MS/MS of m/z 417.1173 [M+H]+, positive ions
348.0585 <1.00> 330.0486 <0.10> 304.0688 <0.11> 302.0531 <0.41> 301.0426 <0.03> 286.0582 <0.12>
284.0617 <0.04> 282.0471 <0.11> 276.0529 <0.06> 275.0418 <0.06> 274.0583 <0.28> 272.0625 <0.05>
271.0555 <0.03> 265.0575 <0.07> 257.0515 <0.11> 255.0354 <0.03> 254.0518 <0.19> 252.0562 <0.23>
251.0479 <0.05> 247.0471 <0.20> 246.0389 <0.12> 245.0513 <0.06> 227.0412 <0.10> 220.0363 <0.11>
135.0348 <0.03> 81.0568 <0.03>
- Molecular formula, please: C20H15F3N4O3
- Major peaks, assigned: 348.0585 C16H9F3N3O3+, 330.0486 C16H7F3N3O2+, 304.0688 C15H9F3N3O+, 302.0531 C15H7F3N3O+, 286.0582 C15H7F3N3+, 282.0471 C15H6F2N3O+, 274.0583 C14H7F3N3+, 247.0471 C13H6F3N2+
- Class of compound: Diazanaphthalenes / Naphthyridines
- Output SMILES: NC1C2CN(c3nc4c(cc3F)c(=O)c(C(=O)O)cn4-c3ccc(F)cc3F)CC12
- Compound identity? Trovafloxacin
- Instrument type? Orbitrap ID-X
- CE: NCE 60
